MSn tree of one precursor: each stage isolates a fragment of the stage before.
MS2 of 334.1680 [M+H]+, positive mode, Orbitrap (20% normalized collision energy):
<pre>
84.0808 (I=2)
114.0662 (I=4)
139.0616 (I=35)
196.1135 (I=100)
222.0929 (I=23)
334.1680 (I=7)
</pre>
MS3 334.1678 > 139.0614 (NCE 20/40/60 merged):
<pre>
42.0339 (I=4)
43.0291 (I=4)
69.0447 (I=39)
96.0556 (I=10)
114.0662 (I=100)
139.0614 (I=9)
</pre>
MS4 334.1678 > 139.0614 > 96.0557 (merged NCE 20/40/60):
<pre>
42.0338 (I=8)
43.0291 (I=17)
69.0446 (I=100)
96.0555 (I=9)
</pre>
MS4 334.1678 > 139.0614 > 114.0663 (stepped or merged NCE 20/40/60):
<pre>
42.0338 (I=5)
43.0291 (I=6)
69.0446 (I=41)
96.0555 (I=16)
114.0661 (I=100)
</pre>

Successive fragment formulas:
C16H21FN5O2+ -(C11H14FNO)-> C5H7N4O+ -(CHNO)-> C4H6N3+
Formula: C16H20FN5O2
Smiles: Cn1cnc(CNC(=O)N2CCCC2COc2ccc(F)cc2)n1
